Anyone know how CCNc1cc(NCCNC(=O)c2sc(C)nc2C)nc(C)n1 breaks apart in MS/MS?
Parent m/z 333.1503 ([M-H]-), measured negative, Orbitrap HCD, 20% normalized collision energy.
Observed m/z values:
41.9980 390
112.0223 131
220.1204 999
333.1515 280
